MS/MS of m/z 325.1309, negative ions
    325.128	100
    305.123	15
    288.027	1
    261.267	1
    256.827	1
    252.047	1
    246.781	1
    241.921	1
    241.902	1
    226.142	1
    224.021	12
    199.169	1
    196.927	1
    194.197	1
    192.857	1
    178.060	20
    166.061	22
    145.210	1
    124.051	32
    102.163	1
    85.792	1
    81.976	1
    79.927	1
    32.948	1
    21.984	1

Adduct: [M-H]-. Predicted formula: C17H18N4O3. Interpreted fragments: 166.061 C7H8N3O2-, 124.051 C5H6N3O-. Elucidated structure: c1(NC(=O)CCC2Cc3ccccc3NC2=O)c[nH]c(C(N)=O)c1. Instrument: Bruker timsTOF Pro 2. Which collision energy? stepped 20/40/60 eV. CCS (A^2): 191.7.
